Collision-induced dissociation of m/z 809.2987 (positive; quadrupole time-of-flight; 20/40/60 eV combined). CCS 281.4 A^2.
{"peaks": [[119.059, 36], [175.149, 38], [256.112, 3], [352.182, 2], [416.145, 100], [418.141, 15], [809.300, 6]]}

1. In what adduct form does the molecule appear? [2M+Na]+
2. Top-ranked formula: C19H27N3O2S2
3. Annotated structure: Cc1cc(C(C)(C)C)cc(C)c1CS(=O)(=O)c1nnc(N2CCCC2)s1
